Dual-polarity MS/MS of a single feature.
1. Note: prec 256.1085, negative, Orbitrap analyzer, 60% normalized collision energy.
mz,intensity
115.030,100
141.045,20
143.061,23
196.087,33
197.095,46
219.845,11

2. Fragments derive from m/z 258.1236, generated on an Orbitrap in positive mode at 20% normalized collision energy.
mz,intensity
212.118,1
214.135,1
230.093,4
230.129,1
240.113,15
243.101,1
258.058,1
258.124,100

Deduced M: 257.1158 from 256.1085 as [M-H]-, 257.1163 from 258.1236 as [M+H]+.
Formula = C14H15N3O2
Fragments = from the [M-H]- precursor, 197.095 C12H11N3-; 196.087 C12H10N3-
Name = 3,6-Dicyclopropyl-1-methyl-1H-pyrazolo[3,4-b]pyridine-4-carboxylic acid
Smiles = C1CC1c1cc(C(=O)O)c2c(C3CC3)nn(C)c2n1
